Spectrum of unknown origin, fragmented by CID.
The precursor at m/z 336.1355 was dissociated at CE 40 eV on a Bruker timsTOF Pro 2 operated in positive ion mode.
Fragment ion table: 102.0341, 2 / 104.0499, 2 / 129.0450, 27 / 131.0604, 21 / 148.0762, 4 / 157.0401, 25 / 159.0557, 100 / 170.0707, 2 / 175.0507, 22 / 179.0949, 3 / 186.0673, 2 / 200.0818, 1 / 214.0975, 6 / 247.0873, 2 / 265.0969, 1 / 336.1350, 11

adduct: [M+H]+
neutral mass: 335.1270
precursor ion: C19H18N3O3+
fragments: 214.0975 C12H12N3O+; 159.0557 C9H7N2O+; 157.0401 C9H5N2O+; 148.0762 C9H10NO+; 131.0604 C8H7N2+; 129.0450 C8H5N2+
formula: C19H17N3O3
rdbe: 13
groups: amide, phenol, benzene ring, pyridine, morpholine
smiles: O=C(c1ccnc2ccncc12)N1CCOC(c2cccc(O)c2)C1
